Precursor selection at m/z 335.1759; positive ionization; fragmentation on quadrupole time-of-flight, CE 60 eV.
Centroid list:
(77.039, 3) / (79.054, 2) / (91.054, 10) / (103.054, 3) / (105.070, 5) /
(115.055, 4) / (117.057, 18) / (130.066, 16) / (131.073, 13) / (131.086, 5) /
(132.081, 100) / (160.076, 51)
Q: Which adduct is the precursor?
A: [M+H]+
Q: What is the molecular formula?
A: C21H22N2O2
Q: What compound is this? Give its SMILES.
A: CN1C(=O)Cc2cc(CNC(=O)c3cccc4c3CCCC4)ccc21
Q: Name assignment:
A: N-[(1-methyl-2-oxo-2,3-dihydro-1H-indol-5-yl)methyl]-5,6,7,8-tetrahydronaphthalene-1-carboxamide
